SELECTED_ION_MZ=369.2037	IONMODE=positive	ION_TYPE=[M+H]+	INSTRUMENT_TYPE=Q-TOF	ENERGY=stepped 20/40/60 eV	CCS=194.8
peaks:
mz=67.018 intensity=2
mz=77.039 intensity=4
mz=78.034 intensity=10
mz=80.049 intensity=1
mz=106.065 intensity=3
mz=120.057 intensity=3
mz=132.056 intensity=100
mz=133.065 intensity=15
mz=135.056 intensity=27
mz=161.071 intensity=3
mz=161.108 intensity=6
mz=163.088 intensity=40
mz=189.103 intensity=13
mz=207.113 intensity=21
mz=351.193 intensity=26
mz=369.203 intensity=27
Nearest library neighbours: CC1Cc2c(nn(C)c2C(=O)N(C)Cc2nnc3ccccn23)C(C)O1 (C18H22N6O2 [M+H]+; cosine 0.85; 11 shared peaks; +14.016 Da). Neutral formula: C19H24N6O2. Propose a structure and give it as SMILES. CCn1nc2c(c1C(=O)N(C)Cc1nnc3ccccn13)CC(C)OC2C.
